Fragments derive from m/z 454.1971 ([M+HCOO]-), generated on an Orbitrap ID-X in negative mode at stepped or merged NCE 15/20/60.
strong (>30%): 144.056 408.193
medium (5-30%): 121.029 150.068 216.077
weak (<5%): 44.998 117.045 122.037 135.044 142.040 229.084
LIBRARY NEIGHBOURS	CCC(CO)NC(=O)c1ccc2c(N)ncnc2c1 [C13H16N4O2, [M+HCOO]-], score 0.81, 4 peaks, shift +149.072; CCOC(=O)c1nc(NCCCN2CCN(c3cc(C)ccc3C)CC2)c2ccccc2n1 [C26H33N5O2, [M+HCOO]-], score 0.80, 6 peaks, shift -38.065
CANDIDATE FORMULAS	C24H28FN3S (+0.2 ppm), C18H28ClN7O2 (-1.0 ppm), C23H27N3O4 (-3.1 ppm), C13H31ClF3N7S (-3.3 ppm), C16H27ClF3N7 (+5.0 ppm); 45 CHNOPSFCl formulas within 5 ppm
FORMULA	C23H27N3O4
PRECURSOR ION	C24H28N3O6-
RDBE	12
SMILES	CCOC(=O)c1nc(NCCc2ccc(OCC)c(OCC)c2)c2ccccc2n1
